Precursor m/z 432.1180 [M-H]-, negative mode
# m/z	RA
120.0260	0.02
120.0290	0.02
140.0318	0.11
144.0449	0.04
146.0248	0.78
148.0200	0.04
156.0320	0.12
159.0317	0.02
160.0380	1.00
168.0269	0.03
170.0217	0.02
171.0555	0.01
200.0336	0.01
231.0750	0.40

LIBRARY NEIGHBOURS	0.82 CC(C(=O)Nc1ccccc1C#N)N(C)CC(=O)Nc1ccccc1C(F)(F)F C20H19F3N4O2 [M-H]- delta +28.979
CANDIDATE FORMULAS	C21H18F3N3O4 (+0.8 ppm), C15H29ClNO9P (-3.6 ppm), C19H18ClF2N7O (+5.4 ppm); 220 CHNOPSFCl formulas within 10 ppm
FORMULA	C21H18F3N3O4
PRECURSOR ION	C21H17F3N3O4-
FRAGMENTS	231.0750 C10H10F3N2O-; 160.0380 C7H5F3N-; 146.0248 C8H4NO2-; 144.0449 C9H6NO-; 140.0318 C7H4F2N-
SMILES	CC(C(=O)N(C)CC(=O)Nc1ccccc1C(F)(F)F)N1C(=O)c2ccccc2C1=O
INSTRUMENT	Bruker timsTOF Pro 2
COLLISION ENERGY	60 eV
CCS	184.4
